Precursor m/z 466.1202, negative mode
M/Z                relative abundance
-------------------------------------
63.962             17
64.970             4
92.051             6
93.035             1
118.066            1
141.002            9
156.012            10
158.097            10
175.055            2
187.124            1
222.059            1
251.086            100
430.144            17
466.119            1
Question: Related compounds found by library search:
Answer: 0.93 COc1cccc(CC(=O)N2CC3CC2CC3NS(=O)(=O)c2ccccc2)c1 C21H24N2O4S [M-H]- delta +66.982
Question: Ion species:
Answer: [M+Cl]-
Question: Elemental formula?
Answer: C21H25N3O5S
Question: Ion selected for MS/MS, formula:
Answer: C21H25ClN3O5S-
Question: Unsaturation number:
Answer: 11
Question: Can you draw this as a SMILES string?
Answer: COc1cc(NC(=O)N2CC3CC2CC3NS(=O)(=O)c2ccccc2)cc(OC)c1
Question: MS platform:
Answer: Orbitrap ID-X, MSn scans merged into one pseudo-MS2
Question: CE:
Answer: stepped or merged NCE 15/20/40/60
